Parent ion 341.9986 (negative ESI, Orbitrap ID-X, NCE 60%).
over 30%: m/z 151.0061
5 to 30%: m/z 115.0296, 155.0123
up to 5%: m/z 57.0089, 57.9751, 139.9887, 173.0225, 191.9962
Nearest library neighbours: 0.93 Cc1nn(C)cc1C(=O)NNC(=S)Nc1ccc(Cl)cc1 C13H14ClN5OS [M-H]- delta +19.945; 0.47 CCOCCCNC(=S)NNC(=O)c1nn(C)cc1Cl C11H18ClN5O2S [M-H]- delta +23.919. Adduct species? [M-H]-. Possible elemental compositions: C13H8F2NO6P (+0.4 ppm), C12H10ClF4NO2S (+0.5 ppm), C12H11Cl2N5OS (-0.8 ppm), C7H14Cl2F2N3O4P (-2.4 ppm), C9H11ClF5NO3S (-2.8 ppm); 51 CHNOPSFCl formulas within 5 ppm. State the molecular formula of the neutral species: C12H11Cl2N5OS. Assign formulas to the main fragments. 155.0123 C5H4ClN4-; 57.0089 CHN2O-. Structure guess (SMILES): S=C(NNC(=O)c1nn(C)cc1Cl)Nc1cccc(Cl)c1.
